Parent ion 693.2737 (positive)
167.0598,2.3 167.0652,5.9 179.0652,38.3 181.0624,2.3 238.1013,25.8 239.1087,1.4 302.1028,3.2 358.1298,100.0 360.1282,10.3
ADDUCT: [2M+Na]+
FORMULA: C15H21N5O2S
SMILES: CCc1nc(CN2CCC(NC(C)=O)(c3nc(C)cs3)C2)no1
INSTRUMENT: Bruker timsTOF Pro 2
COLLISION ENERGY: stepped 20/40/60 eV
CCS: 262.0
